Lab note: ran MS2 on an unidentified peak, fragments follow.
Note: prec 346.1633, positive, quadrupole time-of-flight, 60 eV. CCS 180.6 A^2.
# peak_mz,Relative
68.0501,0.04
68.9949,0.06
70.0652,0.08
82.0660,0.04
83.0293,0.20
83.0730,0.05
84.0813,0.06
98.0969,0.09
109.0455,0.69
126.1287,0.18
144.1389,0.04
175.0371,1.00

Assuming [M+H]+, what neutral mass results? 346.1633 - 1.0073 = 345.1560 Da.
Exam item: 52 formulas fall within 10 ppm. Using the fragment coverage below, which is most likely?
C12H20FN7O4 -0.2 ppm, 98%
C17H22F3NO3 +2.4 ppm, 100%
C13H21F2N7S +3.8 ppm, 98%
C20H21F2NO2 +5.8 ppm, 98%
No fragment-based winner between C17H22F3NO3 and C12H20FN7O4; C17H22F3NO3 is assigned (+2.4 ppm, RDBE 6).
Explaining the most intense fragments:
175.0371 C8H6F3O+, loss of C9H17NO2
126.1287 C8H16N+, loss of C9H7F3O3
98.0969 C6H12N+, loss of C11H11F3O3
70.0652 C4H8N+, loss of C13H15F3O3; pyrrolinium (proline/pyrrolidine immonium)
68.9949 CF3+, loss of C16H23NO3
Explained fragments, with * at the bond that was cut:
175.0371 *Cc1cccc(OC(F)(F)F)c1
126.1287 *CC1(CCC)CCN(*)C1
68.9949 *C(F)(F)F
Taken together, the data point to O=C(Cc1cccc(OC(F)(F)F)c1)N1CCC(CO)(CCC)C1 (C17H22F3NO3).
